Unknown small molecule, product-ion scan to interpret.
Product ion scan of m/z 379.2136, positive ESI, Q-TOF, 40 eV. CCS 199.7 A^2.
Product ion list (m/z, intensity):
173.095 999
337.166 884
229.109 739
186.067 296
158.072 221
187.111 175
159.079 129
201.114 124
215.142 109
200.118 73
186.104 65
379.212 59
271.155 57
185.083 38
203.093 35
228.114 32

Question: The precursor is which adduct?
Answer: [M+H]+
Question: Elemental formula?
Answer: C22H26N4O2
Question: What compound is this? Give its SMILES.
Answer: Cc1cccc(OCCNC(=O)c2cc(C3CC3)nc3c2cnn3C(C)C)c1
